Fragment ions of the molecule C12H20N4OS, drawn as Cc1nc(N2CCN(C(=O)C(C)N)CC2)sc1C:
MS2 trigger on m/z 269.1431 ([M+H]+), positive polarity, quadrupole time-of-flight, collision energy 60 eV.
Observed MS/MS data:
strong (>30%): 155.0650 128.0541 87.0277
medium (5-30%): 153.0496 141.0482 139.0343 129.0491 128.0415 127.0331 114.0380 113.0292 102.0385 100.0224 98.0612 95.0613 85.0116
weak (<5%): 198.1078 154.0431 112.0228
CCS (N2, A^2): 162.1
